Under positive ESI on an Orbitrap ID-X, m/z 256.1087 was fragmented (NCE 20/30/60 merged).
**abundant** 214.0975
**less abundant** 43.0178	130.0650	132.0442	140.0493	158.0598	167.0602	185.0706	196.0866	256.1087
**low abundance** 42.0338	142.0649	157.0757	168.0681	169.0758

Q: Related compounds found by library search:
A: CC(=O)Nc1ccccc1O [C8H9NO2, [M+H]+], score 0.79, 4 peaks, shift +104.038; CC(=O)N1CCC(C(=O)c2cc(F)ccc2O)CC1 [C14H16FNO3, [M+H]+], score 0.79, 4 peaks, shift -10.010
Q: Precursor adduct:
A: [M+H]+
Q: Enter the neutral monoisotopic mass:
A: 255.1008
Q: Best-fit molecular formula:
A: C14H13N3O2
Q: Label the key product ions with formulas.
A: 214.0975 C12H12N3O+; 196.0866 C12H10N3+; 43.0178 C2H3O+
Q: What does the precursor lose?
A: C2H2O (ketene) to 214.0975
Q: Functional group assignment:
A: amide, lactam, nitrile, benzene ring, pyrrolidine
Q: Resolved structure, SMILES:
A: CC(=O)N1CC(C#N)C2(C1)C(=O)Nc1ccccc12
